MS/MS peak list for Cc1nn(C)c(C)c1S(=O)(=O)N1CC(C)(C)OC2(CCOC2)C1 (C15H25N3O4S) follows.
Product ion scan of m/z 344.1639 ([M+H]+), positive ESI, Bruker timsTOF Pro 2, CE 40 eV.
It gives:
82.0666 <5.1> [C5H8N+]
84.0815 <40.3> [C5H10N+]
109.0773 <8.3> [C6H9N2+]
110.0845 <9.3> [C6H10N2+]
125.0715 <11.1>
157.0440 <3.9> [C6H9N2OS+]
171.1261 <7.9> [C9H17NO2+]
173.0387 <100.0>
Collision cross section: 177.9
